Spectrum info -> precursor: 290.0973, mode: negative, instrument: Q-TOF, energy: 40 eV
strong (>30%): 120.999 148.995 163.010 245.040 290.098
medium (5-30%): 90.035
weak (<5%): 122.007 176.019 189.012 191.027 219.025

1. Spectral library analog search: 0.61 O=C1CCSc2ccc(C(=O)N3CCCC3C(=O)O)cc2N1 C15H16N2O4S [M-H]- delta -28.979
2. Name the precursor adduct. [M-H]-
3. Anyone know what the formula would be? C14H17N3O2S
4. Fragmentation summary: 245.040 C12H9N2O2S-; 163.010 C8H5NOS-; 148.995 C7H3NOS-; 120.999 C6H3NS-
5. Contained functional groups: amide, phenol, tertiary amine, benzene ring, pyrrolidine, thiazole
6. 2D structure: CN(C)C1CCN(C(=O)c2nc3ccc(O)cc3s2)C1
